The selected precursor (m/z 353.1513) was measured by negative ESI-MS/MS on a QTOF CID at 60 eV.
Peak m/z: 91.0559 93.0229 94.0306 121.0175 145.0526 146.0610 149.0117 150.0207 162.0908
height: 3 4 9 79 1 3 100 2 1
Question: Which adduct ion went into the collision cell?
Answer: [M-H]-
Question: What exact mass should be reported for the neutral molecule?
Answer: 354.1580
Question: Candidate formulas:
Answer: C20H22N2O4 (+1.7 ppm), C16H26F3O3P (+4.0 ppm), C15H20F2N6O2 (-8.5 ppm), C23H24ClF (+9.9 ppm); 67 CHNOPSFCl formulas within 10 ppm
Question: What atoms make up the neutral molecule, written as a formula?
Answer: C20H22N2O4
Question: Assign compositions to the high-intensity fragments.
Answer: 149.0117 C7H3NO3-; 146.0610 C9H8NO-; 121.0175 C6H3NO2-; 94.0306 C5H4NO-; 93.0229 C5H3NO-
Question: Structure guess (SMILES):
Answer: c1c(NC(=O)CN(CC)C(=O)c2cccc(C)c2)ccc2c1OCCO2
